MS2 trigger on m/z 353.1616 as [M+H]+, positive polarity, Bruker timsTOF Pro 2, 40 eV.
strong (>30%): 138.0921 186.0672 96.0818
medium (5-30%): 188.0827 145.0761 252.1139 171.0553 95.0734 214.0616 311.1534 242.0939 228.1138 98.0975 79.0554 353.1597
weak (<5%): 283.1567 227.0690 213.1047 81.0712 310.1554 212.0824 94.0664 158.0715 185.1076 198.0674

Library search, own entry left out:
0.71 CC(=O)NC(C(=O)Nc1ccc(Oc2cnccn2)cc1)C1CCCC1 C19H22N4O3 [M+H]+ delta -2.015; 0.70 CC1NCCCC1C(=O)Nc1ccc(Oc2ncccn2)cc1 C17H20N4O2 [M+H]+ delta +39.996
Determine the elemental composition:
C19H20N4O3
Which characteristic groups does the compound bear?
amide, benzene ring, pyrimidine
SMILES:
CCC(C(=O)Nc1ccc(Oc2ncccn2)cc1)c1c(C)noc1C
